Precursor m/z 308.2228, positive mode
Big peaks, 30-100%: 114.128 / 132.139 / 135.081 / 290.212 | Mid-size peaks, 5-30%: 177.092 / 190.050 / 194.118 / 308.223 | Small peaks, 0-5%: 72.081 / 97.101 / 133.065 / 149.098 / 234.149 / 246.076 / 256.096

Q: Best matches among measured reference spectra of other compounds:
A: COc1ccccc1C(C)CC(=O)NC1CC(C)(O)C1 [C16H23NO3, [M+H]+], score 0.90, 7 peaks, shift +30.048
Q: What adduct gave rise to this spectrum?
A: [M+H]+
Q: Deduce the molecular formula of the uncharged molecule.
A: C18H29NO3
Q: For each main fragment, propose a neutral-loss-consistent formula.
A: 290.212 C18H28NO2+, 177.092 C11H13O2+, 135.081 C9H11O+, 132.139 C7H18NO+, 114.128 C7H16N+
Q: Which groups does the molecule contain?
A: amide; alcohol; methoxy; benzene ring
Q: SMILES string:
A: O(C)c1ccccc1C(C)CC(=O)NC(CC)C(O)C(C)C
Q: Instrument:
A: Bruker timsTOF Pro 2
Q: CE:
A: 20 eV
Q: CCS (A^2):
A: 171.7
